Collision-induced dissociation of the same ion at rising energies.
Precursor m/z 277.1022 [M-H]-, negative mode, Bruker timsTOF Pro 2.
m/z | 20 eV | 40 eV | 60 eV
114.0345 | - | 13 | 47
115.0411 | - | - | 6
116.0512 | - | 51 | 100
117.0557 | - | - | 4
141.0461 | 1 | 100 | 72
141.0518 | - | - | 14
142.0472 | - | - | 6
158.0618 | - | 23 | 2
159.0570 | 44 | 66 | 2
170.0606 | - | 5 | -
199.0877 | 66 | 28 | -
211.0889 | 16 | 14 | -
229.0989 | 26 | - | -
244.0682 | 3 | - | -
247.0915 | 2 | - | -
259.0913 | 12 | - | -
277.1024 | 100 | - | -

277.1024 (C14H17N2O2S-) dominates at low energy and 116.0512 (C8H6N-) at high energy.
Fragments: 259.0913 C14H15N2OS-; 229.0989 C13H13N2O2-; 211.0889 C13H11N2O-; 199.0877 C12H11N2O-; 159.0570 C9H7N2O-; 158.0618 C10H8NO-; 141.0461 C9H5N2-; 116.0512 C8H6N-
Formula: C14H18N2O2S
Smiles: CSC(CO)C(C)NC(=O)c1cccc2cc[nH]c12
